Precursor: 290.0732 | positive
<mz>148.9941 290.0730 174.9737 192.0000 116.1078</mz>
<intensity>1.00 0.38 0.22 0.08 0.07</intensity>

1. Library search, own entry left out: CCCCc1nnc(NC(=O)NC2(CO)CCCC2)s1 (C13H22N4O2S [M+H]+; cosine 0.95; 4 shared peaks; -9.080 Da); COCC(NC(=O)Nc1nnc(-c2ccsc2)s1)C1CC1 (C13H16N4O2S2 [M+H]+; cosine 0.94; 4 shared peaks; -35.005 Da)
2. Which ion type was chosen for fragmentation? [M+H]+
3. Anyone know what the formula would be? C11H16ClN3O2S
4. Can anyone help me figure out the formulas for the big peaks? 192.0000 C5H7ClN3OS+; 174.9737 C5H4ClN2OS+; 148.9941 C4H6ClN2S+; 116.1078 C6H14NO+
5. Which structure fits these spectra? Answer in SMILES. c1(NC(=O)NC2(C)CCOCC2)snc(C)c1Cl
6. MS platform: Bruker timsTOF Pro 2
7. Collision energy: 20 eV
